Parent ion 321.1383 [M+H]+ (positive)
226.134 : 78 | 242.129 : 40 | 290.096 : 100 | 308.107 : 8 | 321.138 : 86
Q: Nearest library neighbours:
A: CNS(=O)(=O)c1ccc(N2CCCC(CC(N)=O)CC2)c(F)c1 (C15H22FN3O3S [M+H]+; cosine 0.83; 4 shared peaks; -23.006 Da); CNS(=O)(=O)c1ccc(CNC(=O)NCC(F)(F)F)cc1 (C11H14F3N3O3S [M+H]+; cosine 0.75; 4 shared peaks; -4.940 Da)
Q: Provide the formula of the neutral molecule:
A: C15H20N4O2S
Q: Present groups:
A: aniline nitrogen, sulfonamide, benzene ring, piperidine, pyrazole
Q: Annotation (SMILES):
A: CNS(=O)(=O)c1ccc(N2CCCC(c3ccn[nH]3)C2)cc1
Q: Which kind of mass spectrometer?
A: Bruker timsTOF Pro 2
Q: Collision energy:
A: 20 eV
Q: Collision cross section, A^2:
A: 178.1
